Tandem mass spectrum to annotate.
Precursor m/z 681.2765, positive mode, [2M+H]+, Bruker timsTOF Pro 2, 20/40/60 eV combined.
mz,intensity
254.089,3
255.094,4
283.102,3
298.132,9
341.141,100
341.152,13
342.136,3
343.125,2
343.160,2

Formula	C18H17FN4O2
Smiles	Cc1ccc(C(=O)Nc2ccc(-c3nnc(N(C)C)o3)cc2)cc1F
Name	N-{4-[5-(dimethylamino)-1,3,4-oxadiazol-2-yl]phenyl}-3-fluoro-4-methylbenzamide
